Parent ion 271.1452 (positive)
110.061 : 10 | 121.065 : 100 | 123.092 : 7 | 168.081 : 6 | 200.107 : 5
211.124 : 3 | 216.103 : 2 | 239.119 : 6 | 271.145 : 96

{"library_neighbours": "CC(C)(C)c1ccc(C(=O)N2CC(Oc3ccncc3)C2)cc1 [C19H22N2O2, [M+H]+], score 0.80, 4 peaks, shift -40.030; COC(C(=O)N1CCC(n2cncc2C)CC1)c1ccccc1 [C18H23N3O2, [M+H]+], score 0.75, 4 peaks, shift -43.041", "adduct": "[M+H]+", "formula": "C16H18N2O2", "precursor_ion": "C16H19N2O2+", "smiles": "CCN(C(=O)C(OC)c1ccccc1)c1cccnc1", "name": "N-ethyl-2-methoxy-2-phenyl-N-(pyridin-3-yl)acetamide", "instrument": "Bruker timsTOF Pro 2", "collision_energy": "20 eV", "ccs": "164.6"}
